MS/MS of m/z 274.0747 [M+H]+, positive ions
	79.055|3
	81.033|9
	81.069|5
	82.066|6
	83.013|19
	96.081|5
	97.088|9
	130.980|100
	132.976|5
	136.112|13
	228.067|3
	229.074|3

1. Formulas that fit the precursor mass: C11H15NO5S (+1.2 ppm), C8H16FNO6S (-3.0 ppm), C12H17ClNO2P (-4.1 ppm), C6H16ClN5O3S (+4.3 ppm), C8H17Cl2N3O3 (+10.0 ppm); 32 CHNOPSFCl formulas within 10 ppm
2. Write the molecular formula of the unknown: C11H15NO5S
3. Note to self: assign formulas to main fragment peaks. 130.980 C4H3O3S+, 97.088 C6H11N+, 83.013 C4H3O2+
4. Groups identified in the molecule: carboxylic acid; sulfonamide; piperidine; furan
5. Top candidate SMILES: CC1CC(C(=O)O)CN(S(=O)(=O)c2ccoc2)C1
6. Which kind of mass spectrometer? Bruker timsTOF Pro 2
7. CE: 40 eV
8. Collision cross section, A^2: 151.4
